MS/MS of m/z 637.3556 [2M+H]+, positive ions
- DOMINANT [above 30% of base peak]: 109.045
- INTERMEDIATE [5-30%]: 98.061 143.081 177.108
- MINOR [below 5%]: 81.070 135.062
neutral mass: 318.1744
formula: C18H23FN2O2
fragments: 143.081 C6H11N2O2+; 109.045 C7H6F+; 98.061 C5H8NO+
diagnostic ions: 109.045 = fluorobenzyl
groups: amide, lactam, benzene ring, aryl fluoride
smiles: CN1C(=O)CCC1C(=O)NC(c1ccc(F)cc1)C1CCCC1
instrument: Bruker timsTOF Pro 2
collision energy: 60 eV
ccs: 268.1
